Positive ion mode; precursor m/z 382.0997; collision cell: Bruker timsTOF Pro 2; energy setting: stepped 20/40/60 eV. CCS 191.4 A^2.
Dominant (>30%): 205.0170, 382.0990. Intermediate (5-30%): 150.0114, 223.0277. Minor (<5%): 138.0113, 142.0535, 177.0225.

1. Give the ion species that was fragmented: [M+H]+
2. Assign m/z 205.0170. C10H6ClN2O+
3. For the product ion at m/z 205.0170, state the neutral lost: C7H15NO2S
4. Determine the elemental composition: C17H20ClN3O3S
5. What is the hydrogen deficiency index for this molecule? 9
6. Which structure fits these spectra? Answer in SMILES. N1(C(=O)c2cn(-c3cccc(Cl)c3)cn2)CCC(CS(C)(=O)=O)CC1
